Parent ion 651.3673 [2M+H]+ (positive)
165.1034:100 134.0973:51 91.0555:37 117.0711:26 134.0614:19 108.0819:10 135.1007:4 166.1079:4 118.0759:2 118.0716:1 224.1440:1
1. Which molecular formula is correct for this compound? C19H23N3O2
2. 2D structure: CNC(=O)c1ccc(NC(=O)C(N)CCc2ccccc2)c(C)c1
3. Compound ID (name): 4-[(2S)-2-amino-4-phenylbutanamido]-N,3-dimethylbenzamide
4. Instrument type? Bruker timsTOF Pro 2
5. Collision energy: 60 eV
6. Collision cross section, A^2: 255.8
